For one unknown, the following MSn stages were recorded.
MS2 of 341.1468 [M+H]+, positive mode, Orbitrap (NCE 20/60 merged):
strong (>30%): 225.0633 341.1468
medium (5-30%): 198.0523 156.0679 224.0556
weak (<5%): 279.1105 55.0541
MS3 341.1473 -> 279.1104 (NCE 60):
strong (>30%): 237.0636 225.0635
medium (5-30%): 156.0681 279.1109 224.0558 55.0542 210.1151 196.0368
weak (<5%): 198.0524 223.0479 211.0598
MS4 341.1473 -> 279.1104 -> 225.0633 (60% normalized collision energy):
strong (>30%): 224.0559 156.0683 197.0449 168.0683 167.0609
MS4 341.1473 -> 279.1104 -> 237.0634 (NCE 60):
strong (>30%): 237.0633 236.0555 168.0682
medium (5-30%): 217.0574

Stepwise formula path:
C17H20F3N2O2+ -(C2H6O2)-> C15H14F3N2+ -(C4H6)-> C11H8F3N2+
C17H20F3N2O2+ -(C2H6O2)-> C15H14F3N2+ -(C3H6)-> C12H8F3N2+
{"formula": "C17H19F3N2O2", "smiles": "FC(F)(F)c1ccc2c(N3CCC(OCCO)CC3)ccnc2c1"}
